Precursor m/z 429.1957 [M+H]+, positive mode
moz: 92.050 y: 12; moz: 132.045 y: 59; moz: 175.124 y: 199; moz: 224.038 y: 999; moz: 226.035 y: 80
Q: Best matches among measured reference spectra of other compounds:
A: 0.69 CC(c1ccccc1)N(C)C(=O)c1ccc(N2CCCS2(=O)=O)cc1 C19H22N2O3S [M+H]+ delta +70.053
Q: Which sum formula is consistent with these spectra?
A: C22H28N4O3S
Q: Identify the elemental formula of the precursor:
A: C22H29N4O3S+
Q: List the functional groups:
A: amide; tertiary amine; aniline nitrogen; sulfonamide; benzene ring; pyridine; piperidine
Q: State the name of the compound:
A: 4-(1,1-dioxo-1lambda6,2-thiazolidin-2-yl)-N-methyl-N-{1-[(pyridin-4-yl)methyl]piperidin-4-yl}benzamide
Q: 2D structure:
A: N1(c2ccc(C(=O)N(C)C3CCN(Cc4ccncc4)CC3)cc2)CCCS1(=O)=O
Q: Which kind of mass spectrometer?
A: Bruker timsTOF Pro 2
Q: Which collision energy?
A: 40 eV
Q: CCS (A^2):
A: 211.7
